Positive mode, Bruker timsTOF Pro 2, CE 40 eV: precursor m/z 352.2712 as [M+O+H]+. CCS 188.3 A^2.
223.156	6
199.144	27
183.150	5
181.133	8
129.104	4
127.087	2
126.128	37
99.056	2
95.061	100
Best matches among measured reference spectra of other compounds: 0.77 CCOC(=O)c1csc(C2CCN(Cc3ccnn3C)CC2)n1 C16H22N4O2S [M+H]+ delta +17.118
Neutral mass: 335.2685
Molecular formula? C18H33N5O
Which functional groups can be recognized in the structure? tertiary amine; urea; piperidine; pyrazole
Top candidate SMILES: CCCN(Cc1cnn(C)c1)C(=O)NCCN1CC(C)CC(C)C1
